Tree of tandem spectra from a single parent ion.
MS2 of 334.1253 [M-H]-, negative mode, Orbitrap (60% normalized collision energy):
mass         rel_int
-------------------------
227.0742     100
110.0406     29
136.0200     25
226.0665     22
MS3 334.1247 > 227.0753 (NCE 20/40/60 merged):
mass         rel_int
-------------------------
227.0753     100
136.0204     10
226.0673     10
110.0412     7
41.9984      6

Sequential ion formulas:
C21H17FNO2- -(C7H7O)-> C14H10FNO-
formula	C21H18FNO2
smiles	Cc1cccc(OCc2ccc(C(=O)Nc3ccc(F)cc3)cc2)c1
